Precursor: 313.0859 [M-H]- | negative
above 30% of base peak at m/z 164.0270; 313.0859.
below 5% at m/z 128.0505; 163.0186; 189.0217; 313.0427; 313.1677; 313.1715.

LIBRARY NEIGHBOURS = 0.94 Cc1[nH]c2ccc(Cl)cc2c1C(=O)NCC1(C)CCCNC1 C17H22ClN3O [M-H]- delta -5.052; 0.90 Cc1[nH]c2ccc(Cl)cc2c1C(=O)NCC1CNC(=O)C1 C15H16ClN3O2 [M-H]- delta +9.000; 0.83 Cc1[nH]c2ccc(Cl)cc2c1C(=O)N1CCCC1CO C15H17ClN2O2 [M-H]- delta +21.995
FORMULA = C16H15ClN4O
GROUPS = amide; benzene ring; indole; pyrazole; aryl chloride
SMILES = Cc1cc(Cl)cc2cc(C(=O)N3Cc4cnn(C)c4C3)[nH]c12
INSTRUMENT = Orbitrap ID-X, MSn scans merged into one pseudo-MS2
COLLISION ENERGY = NCE 20/40/45/60 merged
